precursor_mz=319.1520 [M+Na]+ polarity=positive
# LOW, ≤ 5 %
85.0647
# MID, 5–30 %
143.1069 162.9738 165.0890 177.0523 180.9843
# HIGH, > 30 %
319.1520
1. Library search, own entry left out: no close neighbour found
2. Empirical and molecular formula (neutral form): C16H24O5
3. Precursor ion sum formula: C16H24NaO5+
4. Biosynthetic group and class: Terpenoids > Meroterpenoids > Miscellaneous meroterpenoids
5. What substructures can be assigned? ketone; alcohol; methoxy; epoxide; prenyl
6. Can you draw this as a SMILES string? COC1C(=O)CCC2(CO2)C1(O)C1(C)OC1CC=C(C)C
7. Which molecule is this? Ovalicin
8. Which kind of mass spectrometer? Orbitrap ID-X
9. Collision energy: NCE 20
